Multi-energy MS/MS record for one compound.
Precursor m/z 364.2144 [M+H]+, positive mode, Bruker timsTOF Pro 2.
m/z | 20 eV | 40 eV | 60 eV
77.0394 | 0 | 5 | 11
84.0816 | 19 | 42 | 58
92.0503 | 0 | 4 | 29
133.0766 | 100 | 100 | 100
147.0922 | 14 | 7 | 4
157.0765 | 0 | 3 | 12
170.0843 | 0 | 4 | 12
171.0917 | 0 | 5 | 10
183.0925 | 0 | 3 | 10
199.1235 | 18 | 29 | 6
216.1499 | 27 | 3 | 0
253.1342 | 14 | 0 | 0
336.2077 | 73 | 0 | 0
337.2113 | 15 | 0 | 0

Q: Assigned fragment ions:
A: 336.2077 C21H26N3O+; 253.1342 C16H17N2O+; 216.1499 C13H18N3+; 199.1235 C13H15N2+; 171.0917 C11H11N2+; 170.0843 C11H10N2+; 157.0765 C10H9N2+; 147.0922 C9H11N2+
Q: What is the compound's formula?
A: C21H25N5O
Q: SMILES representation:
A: C#CCCC1(CCC(=O)N2CCCCC2c2nc3ccccc3n2C)N=N1
